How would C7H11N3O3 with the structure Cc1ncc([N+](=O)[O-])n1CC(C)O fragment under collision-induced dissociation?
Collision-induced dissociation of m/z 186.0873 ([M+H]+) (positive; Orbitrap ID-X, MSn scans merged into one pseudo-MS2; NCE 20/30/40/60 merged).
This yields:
- mz=41.026 int=2
- mz=42.034 int=17
- mz=43.018 int=6
- mz=56.037 int=4
- mz=59.049 int=21
- mz=82.052 int=28
- mz=98.047 int=2
- mz=111.043 int=3
- mz=128.045 int=100
- mz=186.087 int=17
